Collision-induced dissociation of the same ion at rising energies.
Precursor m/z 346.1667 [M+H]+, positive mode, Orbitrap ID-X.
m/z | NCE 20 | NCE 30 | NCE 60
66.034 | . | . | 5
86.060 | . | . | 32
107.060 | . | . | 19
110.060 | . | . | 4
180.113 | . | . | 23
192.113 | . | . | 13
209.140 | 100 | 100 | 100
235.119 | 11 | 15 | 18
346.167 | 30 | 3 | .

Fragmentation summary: 235.119 C11H15N4O2+, 209.140 C10H17N4O+, 192.113 C10H14N3O+, 180.113 C9H14N3O+, 107.060 C6H7N2+, 86.060 C4H8NO+
Deduce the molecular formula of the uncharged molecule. C17H20FN5O2
Enter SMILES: Cc1cc(N2CCOCC2)nc(CNC(=O)Nc2ccccc2F)n1
